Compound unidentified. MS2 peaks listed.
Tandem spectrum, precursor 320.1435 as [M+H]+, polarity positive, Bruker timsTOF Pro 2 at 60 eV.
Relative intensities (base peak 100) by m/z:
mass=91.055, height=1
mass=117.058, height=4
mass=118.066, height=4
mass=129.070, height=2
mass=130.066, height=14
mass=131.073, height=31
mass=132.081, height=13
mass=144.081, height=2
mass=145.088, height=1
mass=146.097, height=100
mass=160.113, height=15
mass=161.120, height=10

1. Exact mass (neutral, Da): 319.1354
2. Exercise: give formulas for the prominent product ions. 160.113 C11H14N+; 146.097 C10H12N+; 132.081 C9H10N+; 131.073 C9H9N+; 130.066 C9H8N+
3. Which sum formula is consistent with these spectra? C16H21N3O2S
4. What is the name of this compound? 1-[(1,2-dimethyl-1H-imidazol-4-yl)sulfonyl]-8-ethyl-1,2,3,4-tetrahydroquinoline
5. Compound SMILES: CCc1cccc2c1N(S(=O)(=O)c1cn(C)c(C)n1)CCC2
